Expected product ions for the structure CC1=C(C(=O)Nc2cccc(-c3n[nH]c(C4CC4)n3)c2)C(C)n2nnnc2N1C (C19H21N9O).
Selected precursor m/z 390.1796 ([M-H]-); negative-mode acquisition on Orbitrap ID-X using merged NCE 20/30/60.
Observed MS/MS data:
#Product m/z,Relative intensity,annotation
42.009,0.12,
134.061,0.05,
164.094,1.00,C7H10N5-
189.028,0.04,
190.073,0.04,C8H8N5O-
199.098,0.05,C11H11N4-
225.078,0.08,C12H9N4O-
291.126,0.04,C17H15N4O-
390.179,0.24,C19H20N9O-
